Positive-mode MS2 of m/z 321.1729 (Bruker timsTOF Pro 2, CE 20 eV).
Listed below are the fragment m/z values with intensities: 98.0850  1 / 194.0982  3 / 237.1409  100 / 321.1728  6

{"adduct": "[M+H]+", "formula": "C16H21FN4O2", "smiles": "Cc1noc(C2CN(CCOc3ccccc3F)CCN2C)n1"}
